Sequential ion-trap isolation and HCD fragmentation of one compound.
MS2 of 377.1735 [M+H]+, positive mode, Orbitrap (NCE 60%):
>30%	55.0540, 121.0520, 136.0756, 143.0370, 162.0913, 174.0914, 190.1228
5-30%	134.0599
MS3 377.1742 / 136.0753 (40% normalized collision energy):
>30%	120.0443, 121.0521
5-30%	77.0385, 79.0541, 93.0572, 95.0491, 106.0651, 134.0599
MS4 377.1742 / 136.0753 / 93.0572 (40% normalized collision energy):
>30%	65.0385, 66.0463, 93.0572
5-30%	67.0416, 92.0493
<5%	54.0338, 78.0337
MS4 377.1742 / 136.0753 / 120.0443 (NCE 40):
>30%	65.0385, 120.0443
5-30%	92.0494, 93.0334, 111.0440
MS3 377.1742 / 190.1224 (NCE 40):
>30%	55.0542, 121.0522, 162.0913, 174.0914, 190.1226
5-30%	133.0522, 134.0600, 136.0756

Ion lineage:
C19H26ClN4O2+, minus C11H16ClN3O gives C8H10NO+, minus C2H3O gives C6H7N+
C19H26ClN4O2+, minus C11H16ClN3O gives C8H10NO+, minus CH4 gives C7H6NO+
C19H26ClN4O2+, minus C7H10ClN3O gives C12H16NO+
- From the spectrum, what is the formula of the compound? C19H25ClN4O2
- SMILES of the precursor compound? COc1ccccc1N1CCC(NC(=O)Cn2nc(C)c(Cl)c2C)CC1
